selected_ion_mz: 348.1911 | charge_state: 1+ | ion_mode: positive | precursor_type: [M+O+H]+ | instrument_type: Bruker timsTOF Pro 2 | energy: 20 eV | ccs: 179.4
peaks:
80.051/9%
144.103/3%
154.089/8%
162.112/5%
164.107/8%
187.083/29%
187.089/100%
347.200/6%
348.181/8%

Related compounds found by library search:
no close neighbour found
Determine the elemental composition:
C18H25N3O3
Q: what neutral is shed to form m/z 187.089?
C7H15NO3
Canonical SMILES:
COCC1CC(OC)CN1Cc1c[nH]nc1-c1ccc(OC)cc1
